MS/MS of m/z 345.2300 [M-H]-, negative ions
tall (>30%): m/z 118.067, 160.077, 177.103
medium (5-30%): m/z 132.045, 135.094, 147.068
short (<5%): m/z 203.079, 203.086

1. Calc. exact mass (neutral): 346.2369
2. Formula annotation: C19H30N4O2
3. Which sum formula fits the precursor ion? C19H29N4O2-
4. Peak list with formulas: 177.103 C10H13N2O-, 160.077 C10H10NO-, 135.094 C8H11N2-, 132.045 C8H6NO-, 118.067 C8H8N-
5. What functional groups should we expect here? amide; tertiary amine; urea; benzene ring; piperidine
6. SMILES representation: CC(=O)Nc1ccc(CCNC(=O)NCCN2CCCCC2C)cc1
7. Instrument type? Bruker timsTOF Pro 2
8. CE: 40 eV
9. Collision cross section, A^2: 184.2
